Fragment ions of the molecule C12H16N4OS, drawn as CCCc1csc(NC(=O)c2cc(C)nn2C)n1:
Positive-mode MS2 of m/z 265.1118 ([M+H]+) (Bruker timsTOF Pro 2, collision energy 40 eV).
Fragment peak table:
(123.056,100); (169.044,44); (140.005,13); (97.077,9)
Collision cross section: 164.5
